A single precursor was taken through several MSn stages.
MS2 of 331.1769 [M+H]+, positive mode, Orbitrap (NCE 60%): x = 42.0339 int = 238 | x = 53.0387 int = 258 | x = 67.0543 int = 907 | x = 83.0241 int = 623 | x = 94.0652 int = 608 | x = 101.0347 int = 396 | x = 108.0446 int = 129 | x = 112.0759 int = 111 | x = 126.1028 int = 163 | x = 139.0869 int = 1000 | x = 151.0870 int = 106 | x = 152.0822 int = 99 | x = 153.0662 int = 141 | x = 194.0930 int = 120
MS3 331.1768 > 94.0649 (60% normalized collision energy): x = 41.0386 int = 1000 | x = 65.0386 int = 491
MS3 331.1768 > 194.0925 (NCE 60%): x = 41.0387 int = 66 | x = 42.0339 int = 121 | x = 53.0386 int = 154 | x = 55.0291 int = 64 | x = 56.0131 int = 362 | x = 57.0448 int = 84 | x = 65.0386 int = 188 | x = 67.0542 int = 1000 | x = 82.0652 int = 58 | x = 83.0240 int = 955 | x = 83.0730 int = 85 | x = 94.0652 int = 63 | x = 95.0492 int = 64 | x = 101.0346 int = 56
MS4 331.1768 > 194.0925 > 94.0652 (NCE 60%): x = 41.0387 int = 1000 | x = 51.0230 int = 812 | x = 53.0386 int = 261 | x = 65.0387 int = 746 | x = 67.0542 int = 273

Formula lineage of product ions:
C17H23N4O3+ -(C11H15N3O3)-> C6H8N+
C17H23N4O3+ -(C8H11NO)-> C9H12N3O2+ -(C3H4N2O2)-> C6H8N+
Formula: C17H22N4O3
Smiles: C1CCC(c2nnc(C)o2)CN1C(=O)Nc1ccc(OCC)cc1
